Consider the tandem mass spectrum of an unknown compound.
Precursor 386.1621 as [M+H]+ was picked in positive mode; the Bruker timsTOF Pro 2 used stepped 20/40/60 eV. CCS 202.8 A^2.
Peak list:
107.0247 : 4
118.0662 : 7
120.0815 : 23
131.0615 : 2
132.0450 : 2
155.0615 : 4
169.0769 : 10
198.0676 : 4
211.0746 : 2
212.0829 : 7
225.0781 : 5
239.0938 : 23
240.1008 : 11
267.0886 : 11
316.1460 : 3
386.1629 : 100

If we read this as [M+H]+, the neutral should be 386.1621 - 1.0073 = 385.1548 Da.
Accurate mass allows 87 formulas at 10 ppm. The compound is C22H19N5O2 (+2.5 ppm, 16 rings plus double bonds).
My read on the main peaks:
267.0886 C14H11N4O2+, loss of C8H9N
239.0938 C13H11N4O+, loss of C9H9NO
225.0781 C12H9N4O+, loss of C10H11NO
120.0815 C8H10N+, loss of C14H10N4O2
118.0662 C8H8N+, loss of C14H12N4O2
Rough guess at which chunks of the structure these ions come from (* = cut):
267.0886 *C(=O)Cc1ccc(Nc2ncnc3onc(C)c23)cc1
239.0938 *Cc1ccc(Nc2ncnc3onc(C)c23)cc1
225.0781 *c1ccc(Nc2ncnc3onc(C)c23)cc1
120.0815 *N1CCc2ccccc21
In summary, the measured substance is Cc1noc2ncnc(Nc3ccc(CC(=O)N4CCc5ccccc54)cc3)c12, of composition C22H19N5O2.
